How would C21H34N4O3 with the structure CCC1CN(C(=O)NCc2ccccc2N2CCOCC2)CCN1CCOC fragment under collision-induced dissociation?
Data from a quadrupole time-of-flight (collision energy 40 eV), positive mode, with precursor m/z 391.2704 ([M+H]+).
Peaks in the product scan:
m/z  relative abundance
146.097  74
148.113  60
164.108  21
167.119  25
173.165  83
176.108  999
199.145  36
219.114  179
